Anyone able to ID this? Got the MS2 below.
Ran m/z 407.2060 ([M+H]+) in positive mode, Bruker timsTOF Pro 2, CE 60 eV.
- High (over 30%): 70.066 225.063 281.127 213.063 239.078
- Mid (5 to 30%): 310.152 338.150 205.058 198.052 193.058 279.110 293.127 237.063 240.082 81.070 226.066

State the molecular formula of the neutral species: C21H25F3N4O. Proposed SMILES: O=C(NCC1CCCN(c2cc(C(F)(F)F)nc3ccccc23)C1)C1CCCN1.
